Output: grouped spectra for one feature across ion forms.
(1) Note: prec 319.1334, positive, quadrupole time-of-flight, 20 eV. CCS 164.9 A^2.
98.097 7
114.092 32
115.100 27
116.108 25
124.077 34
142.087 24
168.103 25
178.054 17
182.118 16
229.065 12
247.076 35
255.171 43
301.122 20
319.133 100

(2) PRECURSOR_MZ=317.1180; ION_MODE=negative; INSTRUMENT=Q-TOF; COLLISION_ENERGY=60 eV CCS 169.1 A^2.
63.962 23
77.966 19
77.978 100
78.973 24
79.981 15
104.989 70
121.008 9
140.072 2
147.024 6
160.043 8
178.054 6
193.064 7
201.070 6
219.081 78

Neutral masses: 318.1261 from 319.1334 as [M+H]+, 318.1253 from 317.1180 as [M-H]-.
Formula: C13H22N2O5S
Fragments: from the [M+H]+ precursor, 247.076 C9H15N2O4S+, 124.077 C7H10NO+, 116.108 C6H14NO+, 115.100 C6H13NO+, 114.092 C6H12NO+
Smiles: O=S(=O)(N1CCOC(C)(C)C1)N1C2CCC1C(C(=O)O)C2
